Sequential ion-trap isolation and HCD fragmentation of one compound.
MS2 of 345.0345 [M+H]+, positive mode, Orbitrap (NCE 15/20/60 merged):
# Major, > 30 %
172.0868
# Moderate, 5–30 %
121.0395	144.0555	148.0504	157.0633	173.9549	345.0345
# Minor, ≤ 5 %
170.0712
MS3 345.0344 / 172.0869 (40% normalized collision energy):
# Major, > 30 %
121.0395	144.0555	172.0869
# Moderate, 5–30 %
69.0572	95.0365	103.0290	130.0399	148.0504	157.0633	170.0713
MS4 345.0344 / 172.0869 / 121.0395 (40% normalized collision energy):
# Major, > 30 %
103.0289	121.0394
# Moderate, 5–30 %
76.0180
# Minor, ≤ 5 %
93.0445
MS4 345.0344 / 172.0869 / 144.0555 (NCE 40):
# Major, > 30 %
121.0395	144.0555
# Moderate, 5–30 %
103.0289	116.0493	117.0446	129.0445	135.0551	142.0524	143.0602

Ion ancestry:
C15H14BrN4O+, minus C5H4BrNO gives C10H10N3+, minus C2H4 gives C8H6N3+
Formula: C15H13BrN4O
Smiles: C1(Oc2ccncc2Br)CCN(c2cccc(C#N)n2)C1
